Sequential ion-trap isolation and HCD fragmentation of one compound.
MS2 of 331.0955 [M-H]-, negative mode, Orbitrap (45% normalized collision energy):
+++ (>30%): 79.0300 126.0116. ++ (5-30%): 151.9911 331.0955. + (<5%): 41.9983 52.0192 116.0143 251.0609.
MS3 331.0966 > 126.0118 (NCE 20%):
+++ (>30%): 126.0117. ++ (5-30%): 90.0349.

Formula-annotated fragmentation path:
C16H16ClN4O2- -(C10H11N3O2)-> C6H5ClN-
Formula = C16H17ClN4O2
Smiles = CC(C)CNC(=O)c1ccc(NC(=O)c2ccnnc2)cc1Cl
